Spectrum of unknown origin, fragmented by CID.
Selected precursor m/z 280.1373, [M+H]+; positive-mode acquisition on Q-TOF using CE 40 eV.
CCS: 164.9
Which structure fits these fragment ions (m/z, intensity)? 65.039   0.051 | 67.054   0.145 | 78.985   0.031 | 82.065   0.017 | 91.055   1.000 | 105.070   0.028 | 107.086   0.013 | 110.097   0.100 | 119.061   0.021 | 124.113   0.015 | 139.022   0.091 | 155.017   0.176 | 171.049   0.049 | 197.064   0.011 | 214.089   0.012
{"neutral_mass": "279.1293", "precursor_ion": "C15H22NO2S+", "formula": "C15H21NO2S", "smiles": "Cc1ccc(S(=O)(=O)CC(C)NC2CC=CC2)cc1"}
